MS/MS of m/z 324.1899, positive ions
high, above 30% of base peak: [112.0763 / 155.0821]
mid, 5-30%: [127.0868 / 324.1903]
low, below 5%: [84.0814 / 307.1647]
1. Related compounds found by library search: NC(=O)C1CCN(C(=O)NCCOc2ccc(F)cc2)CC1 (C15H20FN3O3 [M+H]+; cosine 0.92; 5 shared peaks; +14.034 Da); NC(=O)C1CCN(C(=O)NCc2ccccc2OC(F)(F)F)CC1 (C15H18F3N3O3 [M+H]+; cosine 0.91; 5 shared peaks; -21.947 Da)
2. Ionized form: [M+H]+
3. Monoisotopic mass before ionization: 323.1821
4. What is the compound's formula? C14H24F3N3O2
5. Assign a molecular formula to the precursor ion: C14H25F3N3O2+
6. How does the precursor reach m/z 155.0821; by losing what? C7H14F3N
7. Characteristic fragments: 84.0814 = tetrahydropyridinium (piperidine type)
8. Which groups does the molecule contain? amide, urea, piperidine, trifluoromethyl
9. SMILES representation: CC(C)(C)CC(NC(=O)N1CCC(C(N)=O)CC1)C(F)(F)F
10. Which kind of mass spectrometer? Bruker timsTOF Pro 2
11. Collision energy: 20 eV
12. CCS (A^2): 171.7
